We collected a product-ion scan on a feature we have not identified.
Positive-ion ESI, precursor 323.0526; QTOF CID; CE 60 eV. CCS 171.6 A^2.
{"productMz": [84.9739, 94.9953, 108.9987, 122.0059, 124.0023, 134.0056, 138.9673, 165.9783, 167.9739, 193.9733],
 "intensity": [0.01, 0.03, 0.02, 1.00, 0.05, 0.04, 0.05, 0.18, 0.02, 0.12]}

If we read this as [M+H]+, the neutral should be 323.0526 - 1.0073 = 322.0453 Da.
Against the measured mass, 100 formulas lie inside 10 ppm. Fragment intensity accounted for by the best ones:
C12H14ClF2N2O2P +1.2 ppm, 100%
C14H14N2O3S2 +2.3 ppm, 100%
C10H13F2N4O2PS -3.6 ppm, 100%
Rather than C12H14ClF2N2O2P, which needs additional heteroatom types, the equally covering C14H14N2O3S2 is selected (+2.3 ppm, RDBE 9).
Main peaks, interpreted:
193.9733 C8H4NOS2+, loss of C6H11NO2
165.9783 C7H4NS2+, loss of C7H11NO3
Thus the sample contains 1-[2-(thiophen-2-yl)-1,3-thiazole-4-carbonyl]piperidine-4-carboxylic acid (C14H14N2O3S2), drawn as O=C(O)C1CCN(C(=O)c2csc(-c3cccs3)n2)CC1.
